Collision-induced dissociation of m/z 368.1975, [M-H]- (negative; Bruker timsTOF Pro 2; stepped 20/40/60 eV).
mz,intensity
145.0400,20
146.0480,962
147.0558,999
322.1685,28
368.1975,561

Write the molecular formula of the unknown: C21H27N3O3
Annotated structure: Cc1cc(-c2noc(C3CCC(NC(=O)C4CCCC4)CC3)n2)ccc1O
